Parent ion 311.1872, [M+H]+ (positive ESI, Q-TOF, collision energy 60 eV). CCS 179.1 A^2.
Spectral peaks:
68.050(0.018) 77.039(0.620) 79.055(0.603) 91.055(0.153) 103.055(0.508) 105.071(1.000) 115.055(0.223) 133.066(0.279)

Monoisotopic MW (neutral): 310.1794
Write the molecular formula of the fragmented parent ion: C18H23N4O+
Which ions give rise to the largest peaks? 133.066 C9H9O+; 105.071 C8H9+; 103.055 C8H7+; 79.055 C6H7+; 77.039 C6H5+
Neutral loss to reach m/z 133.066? C9H14N4
Motif-indicating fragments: 91.055 = benzyl/tropylium; 77.039 = phenyl
Anyone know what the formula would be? C18H22N4O
Index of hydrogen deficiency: 10
Assigned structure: CCc1ccccc1C(=O)NCc1nnc(C2CC2)n1C1CC1
